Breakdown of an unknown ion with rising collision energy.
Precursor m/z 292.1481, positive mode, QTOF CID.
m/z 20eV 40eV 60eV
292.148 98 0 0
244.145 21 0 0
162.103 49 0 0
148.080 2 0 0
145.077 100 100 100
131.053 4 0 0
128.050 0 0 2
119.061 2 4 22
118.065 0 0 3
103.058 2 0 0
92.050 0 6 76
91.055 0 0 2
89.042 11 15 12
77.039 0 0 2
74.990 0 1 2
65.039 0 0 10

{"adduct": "[M+H]+", "formula": "C15H21N3OS", "smiles": "CCC(CC(=O)NC(C)c1nc2ccccc2[nH]1)SC"}
